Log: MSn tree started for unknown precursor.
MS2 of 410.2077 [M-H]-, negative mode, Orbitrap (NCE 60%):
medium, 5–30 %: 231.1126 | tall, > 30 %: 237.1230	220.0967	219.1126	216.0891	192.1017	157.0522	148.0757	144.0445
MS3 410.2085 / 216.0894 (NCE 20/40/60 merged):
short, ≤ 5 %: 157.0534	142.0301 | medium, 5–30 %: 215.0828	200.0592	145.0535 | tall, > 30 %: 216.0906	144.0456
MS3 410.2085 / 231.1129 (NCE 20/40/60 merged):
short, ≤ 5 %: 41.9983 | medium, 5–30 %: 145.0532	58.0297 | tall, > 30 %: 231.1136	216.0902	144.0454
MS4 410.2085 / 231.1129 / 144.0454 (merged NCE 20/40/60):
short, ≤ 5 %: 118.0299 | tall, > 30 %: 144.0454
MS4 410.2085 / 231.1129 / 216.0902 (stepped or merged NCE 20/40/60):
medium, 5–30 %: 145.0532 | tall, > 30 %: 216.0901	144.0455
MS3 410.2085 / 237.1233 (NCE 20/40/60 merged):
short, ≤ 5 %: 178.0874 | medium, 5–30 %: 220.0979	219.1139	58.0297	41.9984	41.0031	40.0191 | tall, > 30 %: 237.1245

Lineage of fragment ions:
C23H28N3O4-, minus C11H16NO2 gives C12H12N2O2-
C23H28N3O4-, minus C10H13NO2 gives C13H15N2O2-, minus C4H9NO gives C9H6NO-
C23H28N3O4-, minus C10H13NO2 gives C13H15N2O2-, minus CH3 gives C12H12N2O2-
C23H28N3O4-, minus C11H11NO gives C12H17N2O3-
{"formula": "C23H29N3O4", "class": "Organoheterocyclic compounds / Indoles and derivatives", "smiles": "COc1ccc2[nH]cc(CCNC(=O)CCc3[nH]c(C)c(C(=O)OCC)c3C)c2c1", "name": "ETHYL 5-(2-{[2-(5-METHOXY-1H-INDOL-3-YL)ETHYL]CARBAMOYL}ETHYL)-2,4-DIMETHYL-1H-PYRROLE-3-CARBOXYLATE"}
